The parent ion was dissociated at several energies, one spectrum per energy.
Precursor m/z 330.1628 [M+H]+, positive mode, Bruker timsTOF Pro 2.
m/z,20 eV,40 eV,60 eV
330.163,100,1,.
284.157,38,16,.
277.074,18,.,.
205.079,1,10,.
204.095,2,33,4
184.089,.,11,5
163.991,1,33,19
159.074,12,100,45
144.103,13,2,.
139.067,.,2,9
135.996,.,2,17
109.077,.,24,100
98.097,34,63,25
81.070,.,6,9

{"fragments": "204.095 C8H12F2N3O+, 184.089 C8H11FN3O+, 159.074 C7H9F2N2+, 98.097 C6H12N+", "formula": "C15H21F2N3O3", "smiles": "Cc1nn(C(F)F)c(C)c1CC(=O)NC1(C(=O)O)CCCCC1"}
